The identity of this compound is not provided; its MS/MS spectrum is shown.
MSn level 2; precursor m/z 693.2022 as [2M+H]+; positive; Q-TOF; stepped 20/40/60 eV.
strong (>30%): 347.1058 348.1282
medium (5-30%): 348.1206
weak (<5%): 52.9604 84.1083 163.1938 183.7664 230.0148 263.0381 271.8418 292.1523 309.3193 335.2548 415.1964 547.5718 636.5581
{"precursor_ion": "C34H37N4O8S2+", "formula": "C17H18N2O4S", "rdbe": "10", "groups": "carboxylic acid; amide; methoxy; benzene ring; pyrrolidine; thiazole", "smiles": "COCc1nc(C(=O)N2CC(C(=O)O)C(c3ccccc3)C2)cs1"}
